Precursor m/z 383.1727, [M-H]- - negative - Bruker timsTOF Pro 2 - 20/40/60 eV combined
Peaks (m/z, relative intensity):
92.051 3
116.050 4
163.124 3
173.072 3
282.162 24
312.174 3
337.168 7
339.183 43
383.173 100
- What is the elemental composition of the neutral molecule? C20H24N4O4
- Translate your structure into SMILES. Cn1cc(C(=O)Nc2ccc(C(=O)NCC(=O)O)cc2)c(C2CCCCC2)n1
- Common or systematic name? 2-{[4-(3-cyclohexyl-1-methyl-1H-pyrazole-4-amido)phenyl]formamido}acetic acid
